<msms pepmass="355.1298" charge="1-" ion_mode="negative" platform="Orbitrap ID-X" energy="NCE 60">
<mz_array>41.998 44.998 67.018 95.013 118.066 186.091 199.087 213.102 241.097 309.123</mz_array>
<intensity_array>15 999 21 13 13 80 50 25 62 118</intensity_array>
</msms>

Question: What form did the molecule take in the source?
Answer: [M+HCOO]-
Question: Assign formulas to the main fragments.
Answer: 309.123 C18H17N2O3-; 241.097 C14H13N2O2-; 199.087 C12H11N2O-
Question: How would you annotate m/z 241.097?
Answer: C14H13N2O2-
Question: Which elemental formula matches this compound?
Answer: C18H18N2O3
Question: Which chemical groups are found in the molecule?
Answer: amide, benzene ring, furan
Question: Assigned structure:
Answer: O=C(Nc1ccc2c(c1)CN(C(=O)c1ccco1)CC2)C1CC1
